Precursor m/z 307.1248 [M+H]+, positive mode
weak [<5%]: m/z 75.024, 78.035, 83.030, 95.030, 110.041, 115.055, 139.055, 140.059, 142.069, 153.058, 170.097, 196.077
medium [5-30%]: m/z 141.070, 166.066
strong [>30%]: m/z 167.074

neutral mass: 306.1168
formula: C19H15FN2O
fragments: 196.077 C13H10NO+, 110.041 C6H5FN+, 95.030 C6H4F+
groups: amide; benzene ring; pyridine; aryl fluoride
smiles: Cc1c(C(=O)Nc2cccc(F)c2)cccc1-c1ccccn1
instrument: Bruker timsTOF Pro 2
collision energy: 60 eV
ccs: 179.8
